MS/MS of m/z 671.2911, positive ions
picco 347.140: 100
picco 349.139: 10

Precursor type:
[2M+Na]+
Molecular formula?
C16H24N2O3S
Annotated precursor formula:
C32H48N4NaO6S2+
Which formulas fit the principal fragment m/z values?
347.140 C16H24N2NaO3S+
Instrument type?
Bruker timsTOF Pro 2
Which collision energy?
60 eV
CCS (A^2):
261.4
